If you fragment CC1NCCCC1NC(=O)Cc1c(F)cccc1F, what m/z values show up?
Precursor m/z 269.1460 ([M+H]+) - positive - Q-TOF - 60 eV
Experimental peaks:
70.0653 9 C4H8N+
77.0392 5
79.0550 9
81.0699 6 C6H9+
82.0653 21 C5H8N+
83.0727 16 C5H9N+
96.0814 6 C6H10N+
98.0968 65 C6H12N+
101.0198 10
107.0298 7
127.0360 100 C7H5F2+
CCS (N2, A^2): 159.6
